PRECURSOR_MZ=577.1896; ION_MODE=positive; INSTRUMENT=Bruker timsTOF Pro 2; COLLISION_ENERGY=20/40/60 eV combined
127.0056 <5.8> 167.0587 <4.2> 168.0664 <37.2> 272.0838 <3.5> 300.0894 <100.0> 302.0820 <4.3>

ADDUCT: [2M+Na]+
FORMULA: C12H15N5OS
SMILES: Cc1cc(C)ccc1-n1nnnc1SC(C)C(N)=O
NAME: 2-{[1-(2,4-dimethylphenyl)-1H-1,2,3,4-tetrazol-5-yl]sulfanyl}propanamide
